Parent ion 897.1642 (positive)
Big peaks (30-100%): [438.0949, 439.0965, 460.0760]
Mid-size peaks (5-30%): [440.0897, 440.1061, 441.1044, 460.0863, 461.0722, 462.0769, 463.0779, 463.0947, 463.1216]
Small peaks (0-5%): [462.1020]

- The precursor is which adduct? [2M+Na]+
- Exact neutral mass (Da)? 437.0864
- From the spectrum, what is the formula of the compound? C21H21ClFNO4S
- Identify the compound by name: 4-(benzenesulfonyl)-N-[(1R,2S)-2-(4-chloro-3-fluorophenyl)cyclopropyl]oxane-4-carboxamide
- SMILES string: O=C(NC1CC1c1ccc(Cl)c(F)c1)C1(S(=O)(=O)c2ccccc2)CCOCC1
- MS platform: Bruker timsTOF Pro 2
- Energy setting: 20 eV
- Collision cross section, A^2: 274.0
